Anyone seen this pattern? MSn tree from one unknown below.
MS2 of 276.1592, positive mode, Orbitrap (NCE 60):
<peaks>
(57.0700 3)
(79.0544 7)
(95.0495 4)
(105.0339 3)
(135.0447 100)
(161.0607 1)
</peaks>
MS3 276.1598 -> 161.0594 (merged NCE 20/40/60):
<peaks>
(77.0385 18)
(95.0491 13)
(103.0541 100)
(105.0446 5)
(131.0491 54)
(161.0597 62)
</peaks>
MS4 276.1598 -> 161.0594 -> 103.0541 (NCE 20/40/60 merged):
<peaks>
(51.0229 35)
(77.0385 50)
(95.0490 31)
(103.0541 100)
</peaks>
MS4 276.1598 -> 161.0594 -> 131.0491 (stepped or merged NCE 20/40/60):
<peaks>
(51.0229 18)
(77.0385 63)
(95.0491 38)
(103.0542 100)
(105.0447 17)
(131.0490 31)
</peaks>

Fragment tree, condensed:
C16H22NO3+ -(C6H13NO)-> C10H9O2+ -(C2H2O2)-> C8H7+
C16H22NO3+ -(C6H13NO)-> C10H9O2+ -(CH2O)-> C9H7O+
Question: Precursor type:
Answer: [M+H]+
Question: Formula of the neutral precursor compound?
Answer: C16H21NO3
Question: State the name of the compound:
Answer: 4,5-Dihydropiperlonguminine
Question: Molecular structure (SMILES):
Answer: CC(C)CNC(=O)C=CCCc1ccc2c(c1)OCO2
